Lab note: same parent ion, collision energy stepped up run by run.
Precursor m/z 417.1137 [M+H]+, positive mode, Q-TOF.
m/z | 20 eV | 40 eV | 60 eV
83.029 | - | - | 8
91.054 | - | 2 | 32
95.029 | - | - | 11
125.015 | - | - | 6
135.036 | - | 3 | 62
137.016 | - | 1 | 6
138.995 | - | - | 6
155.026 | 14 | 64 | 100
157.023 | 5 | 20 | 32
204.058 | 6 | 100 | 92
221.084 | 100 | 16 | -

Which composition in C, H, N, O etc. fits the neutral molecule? C20H18ClFN4O3
Enter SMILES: COC(=O)CC(NC(=O)c1nc(C)n(-c2ccc(F)cc2)n1)c1ccc(Cl)cc1
